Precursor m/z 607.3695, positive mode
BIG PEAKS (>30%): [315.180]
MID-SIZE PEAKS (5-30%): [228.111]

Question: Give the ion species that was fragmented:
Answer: [2M+Na]+
Question: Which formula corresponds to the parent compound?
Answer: C15H24N4O2
Question: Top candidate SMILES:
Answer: Cc1cc(CN2CCCC(O)(CC(=O)N(C)C)C2)ncn1
Question: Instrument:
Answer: Bruker timsTOF Pro 2
Question: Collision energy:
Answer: stepped 20/40/60 eV
Question: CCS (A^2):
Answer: 242.1
